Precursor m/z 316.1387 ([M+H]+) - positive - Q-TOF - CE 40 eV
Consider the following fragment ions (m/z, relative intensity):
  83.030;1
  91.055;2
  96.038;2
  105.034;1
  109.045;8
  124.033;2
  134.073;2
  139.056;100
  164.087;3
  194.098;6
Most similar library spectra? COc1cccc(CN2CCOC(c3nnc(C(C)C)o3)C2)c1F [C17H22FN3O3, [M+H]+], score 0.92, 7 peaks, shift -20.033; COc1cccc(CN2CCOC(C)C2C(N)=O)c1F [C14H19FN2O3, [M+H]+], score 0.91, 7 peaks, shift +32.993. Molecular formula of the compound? C15H22FNO3S. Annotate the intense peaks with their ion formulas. 194.098 C11H13FNO+; 139.056 C8H8FO+; 109.045 C7H6F+. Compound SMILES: COc1cccc(CN2CCC(C)(C)S(=O)(=O)CC2)c1F. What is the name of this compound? 4-[(2-fluoro-3-methoxyphenyl)methyl]-7,7-dimethyl-1lambda6,4-thiazepane-1,1-dione.
